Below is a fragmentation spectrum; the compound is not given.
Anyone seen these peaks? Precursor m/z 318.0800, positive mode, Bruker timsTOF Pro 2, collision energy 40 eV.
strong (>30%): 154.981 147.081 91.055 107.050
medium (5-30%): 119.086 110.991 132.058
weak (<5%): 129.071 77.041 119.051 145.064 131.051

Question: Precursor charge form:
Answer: [M+H]+
Question: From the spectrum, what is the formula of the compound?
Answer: C16H15NO4S
Question: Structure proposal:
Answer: O=C(O)c1ccc(C(=O)NCC2CCOc3ccccc32)s1
